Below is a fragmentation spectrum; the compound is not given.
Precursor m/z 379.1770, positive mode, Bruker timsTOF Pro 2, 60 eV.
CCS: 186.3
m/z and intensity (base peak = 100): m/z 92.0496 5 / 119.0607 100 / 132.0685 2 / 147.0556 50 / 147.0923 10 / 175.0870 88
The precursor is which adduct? [M+H]+. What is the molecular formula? C21H22N4O3. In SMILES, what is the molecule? C1(=O)CCC(c2cccc(NC(=O)Cn3c(=O)n(CC)c4ccccc43)c2)N1.
